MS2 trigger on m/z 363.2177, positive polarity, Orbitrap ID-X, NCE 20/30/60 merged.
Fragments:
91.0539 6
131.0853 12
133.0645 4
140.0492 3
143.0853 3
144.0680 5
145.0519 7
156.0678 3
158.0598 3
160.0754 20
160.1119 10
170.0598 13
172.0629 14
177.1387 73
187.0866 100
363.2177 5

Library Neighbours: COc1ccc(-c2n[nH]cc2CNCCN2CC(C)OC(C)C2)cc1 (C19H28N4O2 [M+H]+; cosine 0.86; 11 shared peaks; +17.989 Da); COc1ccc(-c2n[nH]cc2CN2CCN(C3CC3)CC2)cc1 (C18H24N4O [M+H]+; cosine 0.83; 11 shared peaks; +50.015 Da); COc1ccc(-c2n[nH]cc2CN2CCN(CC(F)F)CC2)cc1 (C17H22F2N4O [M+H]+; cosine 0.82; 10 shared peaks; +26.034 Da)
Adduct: [M+H]+
Neutral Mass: 362.2107
Formula: C22H26N4O
Diagnostic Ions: 91.0539 = benzyl/tropylium
Smiles: COc1ccc(-c2[nH]ncc2CN2CC(CN)C(c3ccccc3)C2)cc1
